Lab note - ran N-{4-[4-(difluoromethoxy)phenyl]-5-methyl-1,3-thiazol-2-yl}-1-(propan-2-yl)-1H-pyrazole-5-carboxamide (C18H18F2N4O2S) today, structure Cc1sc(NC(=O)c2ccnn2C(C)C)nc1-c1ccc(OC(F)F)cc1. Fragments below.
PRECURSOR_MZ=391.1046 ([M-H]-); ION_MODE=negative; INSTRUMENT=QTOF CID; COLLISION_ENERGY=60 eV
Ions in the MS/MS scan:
67.030[12] = C3H3N2-|82.066[4]|92.026[2] = C4H2N3-|109.077[2] = C6H9N2-|135.032[100]|177.079[71]|228.030[7] = C10H8F2NOS-
Collision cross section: 198.9
